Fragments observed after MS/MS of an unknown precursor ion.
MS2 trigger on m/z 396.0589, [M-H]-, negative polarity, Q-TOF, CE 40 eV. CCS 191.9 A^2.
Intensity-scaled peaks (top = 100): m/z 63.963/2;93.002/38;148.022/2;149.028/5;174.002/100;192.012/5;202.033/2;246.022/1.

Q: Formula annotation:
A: C17H19NO6S2
Q: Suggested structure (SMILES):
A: CC(C(=O)Nc1ccc2sc(C(=O)O)cc2c1)S(=O)(=O)C1CCOCC1
